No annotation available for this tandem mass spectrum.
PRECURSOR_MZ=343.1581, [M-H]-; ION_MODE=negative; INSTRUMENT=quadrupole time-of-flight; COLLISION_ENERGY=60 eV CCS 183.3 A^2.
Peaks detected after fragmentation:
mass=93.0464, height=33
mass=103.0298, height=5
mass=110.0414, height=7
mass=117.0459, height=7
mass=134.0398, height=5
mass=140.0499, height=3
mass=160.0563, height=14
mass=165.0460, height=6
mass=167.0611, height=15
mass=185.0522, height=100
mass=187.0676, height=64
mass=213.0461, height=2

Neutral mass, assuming [M-H]-: 343.1581 + 1.0073 = 344.1654 Da.
Mass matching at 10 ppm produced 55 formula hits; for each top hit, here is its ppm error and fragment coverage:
C19H25N2O2P 0.0 ppm, 89%
C9H23F2N8O2P +1.2 ppm, 93%
C18H21FN4O2 +1.5 ppm, 99%
C18H24N4OS -5.0 ppm, 99%
C13H24N6O3S +6.7 ppm, 98%
In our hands C18H21FN4O2 and C18H24N4OS covered the product ions equally; we went with C18H21FN4O2 (+1.5 ppm, RDBE 10).
The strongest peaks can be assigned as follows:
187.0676 C11H8FN2-, loss of C7H12N2O2
185.0522 C11H6FN2-, loss of C7H14N2O2
167.0611 C11H7N2-, loss of C7H13FN2O2
165.0460 C11H5N2-, loss of C7H15FN2O2
117.0459 C7H5N2-, loss of C11H15FN2O2
110.0414 C6H5FN-, loss of C12H15N3O2
103.0298 C6H3N2-, loss of C12H17FN2O2
Structural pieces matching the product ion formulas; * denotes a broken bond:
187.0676 *c1cccnc1Nc1cccc(F)c1
185.0522 *c1cccnc1Nc1cccc(F)c1
167.0611 *c1cccc(Nc2ncccc2*)c1
165.0460 *c1cccc(Nc2ncccc2*)c1
Match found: C18H21FN4O2 / CC(C)(C)NC(=O)CNC(=O)c1cccnc1Nc1cccc(F)c1
